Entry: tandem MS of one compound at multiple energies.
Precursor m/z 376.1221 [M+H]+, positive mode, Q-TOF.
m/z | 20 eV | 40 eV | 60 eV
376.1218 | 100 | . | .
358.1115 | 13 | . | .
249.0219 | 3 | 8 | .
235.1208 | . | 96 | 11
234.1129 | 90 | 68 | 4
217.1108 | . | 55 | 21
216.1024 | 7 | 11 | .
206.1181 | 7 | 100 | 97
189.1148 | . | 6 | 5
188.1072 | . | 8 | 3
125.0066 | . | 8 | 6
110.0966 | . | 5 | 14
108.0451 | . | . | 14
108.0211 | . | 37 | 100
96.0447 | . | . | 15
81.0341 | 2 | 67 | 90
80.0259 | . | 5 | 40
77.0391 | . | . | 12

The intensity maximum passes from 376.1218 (C19H22NO5S+) at low energy to 108.0211 (C6H4O2+) at high energy.
fragments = 358.1115 C19H20NO4S+; 235.1208 C13H17NO3+; 234.1129 C13H16NO3+; 217.1108 C13H15NO2+; 216.1024 C13H14NO2+; 206.1181 C12H16NO2+; 110.0966 C7H12N+; 108.0451 C6H6NO+
formula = C19H21NO5S
smiles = O=C(c1ccc(CS(=O)(=O)c2ccccc2)o1)N1CC2CCC(O)C2C1
name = 2-{5-[(benzenesulfonyl)methyl]furan-2-carbonyl}-octahydrocyclopenta[c]pyrrol-4-ol
